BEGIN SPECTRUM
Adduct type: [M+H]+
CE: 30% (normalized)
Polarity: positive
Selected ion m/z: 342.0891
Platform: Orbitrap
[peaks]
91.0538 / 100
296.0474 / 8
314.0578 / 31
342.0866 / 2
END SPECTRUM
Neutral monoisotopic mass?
341.0819
Deduce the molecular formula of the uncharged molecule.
C19H16ClNO3
Main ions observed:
314.0578 C17H13ClNO3+, 296.0474 C17H11ClNO2+, 91.0538 C7H7+
Compound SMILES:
CCOC(=O)c1cnc2cc(Cl)ccc2c1OCc1ccccc1
